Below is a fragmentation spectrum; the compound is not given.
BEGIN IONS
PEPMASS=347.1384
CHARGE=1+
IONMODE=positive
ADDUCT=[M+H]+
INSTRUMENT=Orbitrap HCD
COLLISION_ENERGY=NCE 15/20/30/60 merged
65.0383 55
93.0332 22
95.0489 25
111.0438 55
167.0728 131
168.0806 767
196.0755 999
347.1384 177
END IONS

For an [M+H]+ ion, the uncharged species has mass 347.1384 - 1.0073 = 346.1311 Da.
Candidate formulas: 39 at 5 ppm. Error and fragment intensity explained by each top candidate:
C11H16F2N8O3 -0.6 ppm, 100%
C15H19N6O2P +1.2 ppm, 100%
C21H18N2O3 -1.8 ppm, 100%
C14H15FN8O2 +2.7 ppm, 100%
Equal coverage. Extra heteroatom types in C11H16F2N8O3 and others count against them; C21H18N2O3 stands (-1.8 ppm, RDBE 14).
Candidate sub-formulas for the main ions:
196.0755 C13H10NO+, loss of C8H9NO2
168.0806 C12H10N+, loss of C9H9NO3
167.0728 C12H9N+, loss of C9H10NO3
65.0383 C5H5+, loss of C16H14N2O3
Final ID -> c1(OC(=O)N(c2ccccc2)c2ccccc2)cccc(NC(C)=O)c1 | C21H18N2O3
